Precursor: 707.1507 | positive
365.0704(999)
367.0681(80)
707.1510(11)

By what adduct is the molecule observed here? [2M+Na]+. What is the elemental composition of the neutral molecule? C15H19ClN2O3S. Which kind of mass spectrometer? Bruker timsTOF Pro 2. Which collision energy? 20 eV. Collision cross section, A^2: 251.8.
